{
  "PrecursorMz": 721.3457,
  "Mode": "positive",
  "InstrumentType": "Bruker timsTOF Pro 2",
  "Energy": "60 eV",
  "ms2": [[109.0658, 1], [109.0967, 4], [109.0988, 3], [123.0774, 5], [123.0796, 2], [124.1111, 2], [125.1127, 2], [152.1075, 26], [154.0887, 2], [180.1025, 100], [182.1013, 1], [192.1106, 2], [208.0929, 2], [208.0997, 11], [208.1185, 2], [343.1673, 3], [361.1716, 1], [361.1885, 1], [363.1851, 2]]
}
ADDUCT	[2M+H]+
FORMULA	C19H24N2O5
SMILES	COc1cc(NC(=O)CN2C(=O)CC3(CCCCC3)C2=O)cc(OC)c1
